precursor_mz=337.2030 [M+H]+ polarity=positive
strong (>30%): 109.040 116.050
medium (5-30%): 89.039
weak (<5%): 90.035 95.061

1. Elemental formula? C20H24N4O
2. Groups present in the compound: amide, nitrile, benzene ring, pyrazole
3. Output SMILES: c1cc(C#N)cc(CN(CC=C)C(=O)c2cc(C)n(C(C)(C)C)n2)c1
4. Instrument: Bruker timsTOF Pro 2
5. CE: 60 eV
6. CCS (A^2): 189.1
